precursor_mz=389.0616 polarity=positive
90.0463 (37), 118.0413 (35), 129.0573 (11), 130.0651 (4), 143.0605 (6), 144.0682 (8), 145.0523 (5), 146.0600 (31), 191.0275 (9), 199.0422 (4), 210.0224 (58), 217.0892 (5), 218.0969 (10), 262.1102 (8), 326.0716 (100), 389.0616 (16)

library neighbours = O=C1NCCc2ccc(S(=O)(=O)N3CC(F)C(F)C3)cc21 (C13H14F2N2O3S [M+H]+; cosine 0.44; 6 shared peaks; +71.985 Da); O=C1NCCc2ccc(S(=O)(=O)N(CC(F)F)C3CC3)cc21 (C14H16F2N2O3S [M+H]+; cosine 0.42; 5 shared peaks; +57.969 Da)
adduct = [M+H]+
neutral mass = 388.0551
formula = C18H16N2O4S2
fragments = 326.0716 C17H14N2O3S+, 191.0275 C9H7N2OS+, 129.0573 C9H7N+, 118.0413 C8H6O+, 90.0463 C7H6+
groups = amide, sulfonamide, benzene ring, pyridine
smiles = C[S+]([O-])Cc1cccc(C(=O)NS(=O)(=O)c2cccc3ncccc23)c1
instrument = Orbitrap ID-X
collision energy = NCE 15/20/60 merged
